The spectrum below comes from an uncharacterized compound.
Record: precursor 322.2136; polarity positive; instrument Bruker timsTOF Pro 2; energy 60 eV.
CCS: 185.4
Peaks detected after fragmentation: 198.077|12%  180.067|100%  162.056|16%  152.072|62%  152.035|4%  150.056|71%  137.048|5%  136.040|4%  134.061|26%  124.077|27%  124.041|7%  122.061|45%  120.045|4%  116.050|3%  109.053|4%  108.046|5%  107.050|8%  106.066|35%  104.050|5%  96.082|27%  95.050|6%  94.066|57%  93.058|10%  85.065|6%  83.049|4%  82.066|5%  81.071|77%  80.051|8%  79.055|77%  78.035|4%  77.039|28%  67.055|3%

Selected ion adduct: [M+H]+
Monoisotopic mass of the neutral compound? 321.2052
Report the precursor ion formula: C17H28N3O3+
Fragment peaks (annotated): 180.067 C9H10NO3+; 152.072 C8H10NO2+; 150.056 C8H8NO2+; 122.061 C7H8NO+; 106.066 C7H8N+; 94.066 C6H8N+; 81.071 C6H9+; 79.055 C6H7+
What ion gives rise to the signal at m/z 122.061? C7H8NO+
m/z 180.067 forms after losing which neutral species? C8H18N2
Which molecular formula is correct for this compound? C17H27N3O3
What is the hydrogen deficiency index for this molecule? 6
Substructure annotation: amide, tertiary amine
Structure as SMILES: CN(C)C1(CNC(=O)c2coc(C3CCOCC3)n2)CCCC1
